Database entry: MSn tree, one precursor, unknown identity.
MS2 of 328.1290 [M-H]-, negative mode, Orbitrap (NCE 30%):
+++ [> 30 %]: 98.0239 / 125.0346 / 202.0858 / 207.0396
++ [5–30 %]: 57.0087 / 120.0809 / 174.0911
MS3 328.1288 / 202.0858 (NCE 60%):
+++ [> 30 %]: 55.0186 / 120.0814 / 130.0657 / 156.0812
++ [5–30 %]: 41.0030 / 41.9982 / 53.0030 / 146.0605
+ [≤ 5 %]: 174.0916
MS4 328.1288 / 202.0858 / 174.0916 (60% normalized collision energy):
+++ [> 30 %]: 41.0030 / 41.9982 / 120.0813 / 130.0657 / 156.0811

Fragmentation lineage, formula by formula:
C17H18N3O4-, minus C5H6N2O2 gives C12H12NO2-, minus CO gives C11H12NO-
Formula: C17H19N3O4
Smiles: Cc1ccc(NC(=O)CCC(=O)NNC(=O)c2ccco2)c(C)c1
